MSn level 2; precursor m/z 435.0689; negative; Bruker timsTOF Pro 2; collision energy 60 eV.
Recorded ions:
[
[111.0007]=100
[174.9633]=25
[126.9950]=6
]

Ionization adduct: [M-H]-
Best-fit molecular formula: C19H18ClFN4O3S
Write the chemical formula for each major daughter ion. 111.0007 C6H4Cl-
From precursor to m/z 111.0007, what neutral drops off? C13H13FN4O3S
Substructures: amide; sulfone; benzene ring; aryl fluoride; aryl chloride
Structure, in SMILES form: O=C(CCCS(=O)(=O)c1ccc(Cl)cc1)Nc1ncn(Cc2cccc(F)c2)n1
